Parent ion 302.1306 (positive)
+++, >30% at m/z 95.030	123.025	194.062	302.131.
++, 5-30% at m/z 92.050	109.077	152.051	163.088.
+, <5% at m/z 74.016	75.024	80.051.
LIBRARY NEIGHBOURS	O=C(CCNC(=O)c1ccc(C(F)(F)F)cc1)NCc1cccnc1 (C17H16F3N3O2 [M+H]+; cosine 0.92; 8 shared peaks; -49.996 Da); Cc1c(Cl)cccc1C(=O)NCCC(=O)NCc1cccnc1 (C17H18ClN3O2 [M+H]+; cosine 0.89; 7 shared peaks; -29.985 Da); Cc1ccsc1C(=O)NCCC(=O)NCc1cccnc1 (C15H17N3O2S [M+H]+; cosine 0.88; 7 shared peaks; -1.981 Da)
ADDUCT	[M+H]+
CANDIDATE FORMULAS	C16H16FN3O2 (+2.2 ppm), C8H20FN5O4S (+4.4 ppm), C12H25Cl2NO3 (+7.2 ppm), C13H20FN3O2S (-9.0 ppm), C10H21ClFN3O4 (+9.5 ppm); 32 CHNOPSFCl formulas within 10 ppm
FORMULA	C16H16FN3O2
GROUPS	amide; benzene ring; pyridine; aryl fluoride
NAME	3-[(4-fluorophenyl)formamido]-N-[(pyridin-3-yl)methyl]propanamide
SMILES	O=C(CCNC(=O)c1ccc(F)cc1)NCc1cccnc1
INSTRUMENT	Bruker timsTOF Pro 2
COLLISION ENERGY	stepped 20/40/60 eV
CCS	164.9
